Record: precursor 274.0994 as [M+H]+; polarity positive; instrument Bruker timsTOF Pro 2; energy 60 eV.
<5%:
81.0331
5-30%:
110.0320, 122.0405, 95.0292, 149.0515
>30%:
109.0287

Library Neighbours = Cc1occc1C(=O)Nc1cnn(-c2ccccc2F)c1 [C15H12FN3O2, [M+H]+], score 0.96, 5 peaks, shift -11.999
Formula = C14H12FN3O2
Precursor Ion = C14H13FN3O2+
Fragments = 149.0515 C8H6FN2+; 109.0287 C6H5O2+
Smiles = Cc1occc1C(=O)NCc1nc2cc(F)ccc2[nH]1
